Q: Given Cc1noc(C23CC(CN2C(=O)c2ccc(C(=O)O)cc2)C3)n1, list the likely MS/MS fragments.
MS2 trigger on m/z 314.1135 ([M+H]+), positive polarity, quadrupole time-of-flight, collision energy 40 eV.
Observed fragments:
dominant (> 30 %):
149.0239; 121.0288
intermediate (5–30 %):
93.0338; 65.0391
